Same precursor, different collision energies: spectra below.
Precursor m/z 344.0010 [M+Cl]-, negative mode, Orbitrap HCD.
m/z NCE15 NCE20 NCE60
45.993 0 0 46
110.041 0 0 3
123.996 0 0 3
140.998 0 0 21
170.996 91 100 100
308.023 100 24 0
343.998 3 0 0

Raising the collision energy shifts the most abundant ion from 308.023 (C13H8ClFN3O3-) to 170.996 (C6H4ClN2O2-).
1. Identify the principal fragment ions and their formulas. 308.023 C13H8ClFN3O3-; 170.996 C6H4ClN2O2-; 45.993 NO2-
2. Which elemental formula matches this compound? C13H9ClFN3O3
3. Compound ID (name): DTHIB
4. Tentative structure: c1(F)ccc(NC(=O)Nc2ccc(Cl)c([N+](=O)[O-])c2)cc1
